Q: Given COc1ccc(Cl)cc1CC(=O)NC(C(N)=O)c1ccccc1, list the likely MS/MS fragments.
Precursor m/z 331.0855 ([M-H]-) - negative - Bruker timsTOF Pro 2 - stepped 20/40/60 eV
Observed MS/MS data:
273.0572 / 100 C15H12ClNO2-, 288.0811 / 80 C16H15ClNO2-, 140.0033 / 55 C7H5ClO-, 166.9907 / 38 C8H4ClO2-, 256.0536 / 30 C15H11ClNO-, 155.0264 / 18 C8H8ClO-, 331.0872 / 7 C17H16ClN2O3-, 175.0506 / 6 C9H7N2O2-, 126.9950 / 6 C6H4ClO-, 178.0064 / 3 C9H5ClNO-
CCS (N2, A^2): 176.6
